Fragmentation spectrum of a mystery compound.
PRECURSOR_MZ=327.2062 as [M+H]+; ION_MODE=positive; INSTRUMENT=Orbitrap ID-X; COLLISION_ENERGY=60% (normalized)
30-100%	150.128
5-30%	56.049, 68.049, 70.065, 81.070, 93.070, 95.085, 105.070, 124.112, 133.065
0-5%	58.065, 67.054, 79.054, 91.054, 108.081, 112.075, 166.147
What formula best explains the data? C20H26N2O2. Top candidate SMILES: C(=O)(C1CCc2ccccc2O1)N1CC(N2CC3CCCC3C2)C1.
